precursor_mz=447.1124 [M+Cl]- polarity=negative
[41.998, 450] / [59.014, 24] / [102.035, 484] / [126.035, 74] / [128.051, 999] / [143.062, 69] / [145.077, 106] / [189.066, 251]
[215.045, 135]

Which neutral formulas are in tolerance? C25H20N2O4 (+1.7 ppm), C17H30ClFN2O2S2 (+2.1 ppm), C23H22F2N2OS (+2.2 ppm), C11H23F3N4O9 (+3.1 ppm); 88 CHNOPSFCl formulas within 5 ppm. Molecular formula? C25H20N2O4. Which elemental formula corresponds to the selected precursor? C25H20ClN2O4-. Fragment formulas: 215.045 C11H7N2O3-, 189.066 C10H9N2O2-, 128.051 C9H6N-, 102.035 C7H4N-, 41.998 CNO-. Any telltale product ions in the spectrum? 59.014 = acetate or sugar cross-ring ion, 41.998 = cyanate. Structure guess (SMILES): N#Cc1ccc(C(CC(=O)O)NC(=O)OCC2c3ccccc3-c3ccccc32)cc1. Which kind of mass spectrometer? Orbitrap ID-X, MSn scans merged into one pseudo-MS2. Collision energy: NCE 15/20/40/60 merged.
